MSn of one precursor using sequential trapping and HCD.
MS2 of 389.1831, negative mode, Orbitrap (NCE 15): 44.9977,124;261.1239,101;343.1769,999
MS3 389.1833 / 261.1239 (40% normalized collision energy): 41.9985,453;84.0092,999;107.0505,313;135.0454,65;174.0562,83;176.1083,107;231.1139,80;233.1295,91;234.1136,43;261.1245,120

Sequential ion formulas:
C19H25N4O5-, minus C5H8N2O2 gives C14H17N2O3-
Adduct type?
[M+HCOO]-
Chemical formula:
C18H24N4O3
Putative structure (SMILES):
Cc1cc(C(=O)NCC(O)c2ccnn2C)ccc1N1CCOCC1
